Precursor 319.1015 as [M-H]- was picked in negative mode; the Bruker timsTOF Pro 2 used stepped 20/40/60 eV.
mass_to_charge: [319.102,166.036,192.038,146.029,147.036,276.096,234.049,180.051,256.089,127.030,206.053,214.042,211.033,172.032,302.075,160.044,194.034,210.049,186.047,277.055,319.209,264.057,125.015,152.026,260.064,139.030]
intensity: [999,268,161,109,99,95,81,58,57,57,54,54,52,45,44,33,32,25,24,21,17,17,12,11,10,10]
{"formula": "C15H14F2N4O2", "smiles": "NC(=O)C12CC(CN1C(=O)c1ccc3[nH]c(C(F)F)nc3c1)C2"}
